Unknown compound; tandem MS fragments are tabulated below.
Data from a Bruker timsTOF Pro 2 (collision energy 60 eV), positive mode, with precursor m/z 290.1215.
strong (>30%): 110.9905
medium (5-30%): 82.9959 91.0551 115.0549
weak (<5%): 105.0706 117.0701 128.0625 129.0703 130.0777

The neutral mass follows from [M+H]+ as 290.1215 - 1.0073 = 289.1142 Da.
Entry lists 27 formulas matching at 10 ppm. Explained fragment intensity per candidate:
C16H19NO2S +2.0 ppm, 100%
C9H16FN7OS +7.3 ppm, 100%
C7H18F2N5O3P +9.3 ppm, 100%
Coverage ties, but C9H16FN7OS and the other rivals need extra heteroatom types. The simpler C16H19NO2S is right (+2.0 ppm; RDBE 8).
The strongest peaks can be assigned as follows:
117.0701 C9H9+, loss of C7H11NO2S
115.0549 C9H7+, loss of C7H13NO2S
110.9905 C5H3OS+, loss of C11H17NO
91.0551 C7H7+, loss of C9H13NO2S; benzyl/tropylium
82.9959 C4H3S+, loss of C12H17NO2
The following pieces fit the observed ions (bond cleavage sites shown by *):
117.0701 *C(*)(C)Cc1ccccc1
115.0549 *C(*)(C)Cc1ccccc1
110.9905 *C(=O)c1ccsc1
91.0551 *Cc1ccccc1
Pretty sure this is N-(2-benzyl-3-hydroxy-2-methylpropyl)thiophene-3-carboxamide, C16H19NO2S, SMILES OCC(C)(CNC(=O)c1ccsc1)Cc1ccccc1.
